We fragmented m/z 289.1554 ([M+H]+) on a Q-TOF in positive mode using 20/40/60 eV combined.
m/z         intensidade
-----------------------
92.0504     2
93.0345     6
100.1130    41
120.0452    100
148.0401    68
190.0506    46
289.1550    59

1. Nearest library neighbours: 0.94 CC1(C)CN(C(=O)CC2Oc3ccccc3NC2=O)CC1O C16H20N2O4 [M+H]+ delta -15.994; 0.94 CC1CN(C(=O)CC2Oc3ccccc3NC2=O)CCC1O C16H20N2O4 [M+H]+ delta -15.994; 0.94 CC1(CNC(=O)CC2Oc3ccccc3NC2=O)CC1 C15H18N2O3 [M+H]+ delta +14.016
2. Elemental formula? C16H20N2O3
3. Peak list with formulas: 190.0506 C10H8NO3+; 148.0401 C8H6NO2+; 120.0452 C7H6NO+; 100.1130 C6H14N+; 93.0345 C6H5O+
4. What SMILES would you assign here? O=C1Nc2ccccc2OC1CC(=O)N1CCCCCC1
